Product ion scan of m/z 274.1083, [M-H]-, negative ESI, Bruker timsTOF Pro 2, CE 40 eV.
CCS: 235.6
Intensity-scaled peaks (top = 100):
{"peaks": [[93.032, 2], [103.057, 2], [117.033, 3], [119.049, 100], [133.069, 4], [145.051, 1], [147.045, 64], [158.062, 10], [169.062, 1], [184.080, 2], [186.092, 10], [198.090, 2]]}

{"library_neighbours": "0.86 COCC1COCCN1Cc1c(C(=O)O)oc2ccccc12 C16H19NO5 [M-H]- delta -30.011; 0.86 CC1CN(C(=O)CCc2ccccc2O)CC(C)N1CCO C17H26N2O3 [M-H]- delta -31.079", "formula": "C15H17NO4", "fragments": "186.092 C12H12NO-; 158.062 C10H8NO-; 119.049 C8H7O-", "smiles": "O=C(O)CC1CN(Cc2coc3ccccc23)CCO1"}
